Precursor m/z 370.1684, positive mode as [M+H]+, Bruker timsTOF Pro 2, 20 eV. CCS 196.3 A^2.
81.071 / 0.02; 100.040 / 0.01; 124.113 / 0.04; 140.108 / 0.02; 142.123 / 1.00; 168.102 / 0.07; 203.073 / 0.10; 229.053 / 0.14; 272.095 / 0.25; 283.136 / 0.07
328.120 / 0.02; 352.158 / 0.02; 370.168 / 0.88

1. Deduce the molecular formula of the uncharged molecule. C19H20FN5O2
2. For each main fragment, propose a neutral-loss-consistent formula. 272.095 C13H11FN5O+; 229.053 C11H6FN4O+; 142.123 C8H16NO+
3. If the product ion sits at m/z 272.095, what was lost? C6H10O
4. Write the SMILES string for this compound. Fc1cc(C#N)ccc1-n1ccc(NC(=O)N2CCOC(C)(C3CC3)C2)n1
5. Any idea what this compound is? N-[1-(4-cyano-2-fluorophenyl)-1H-pyrazol-3-yl]-2-cyclopropyl-2-methylmorpholine-4-carboxamide
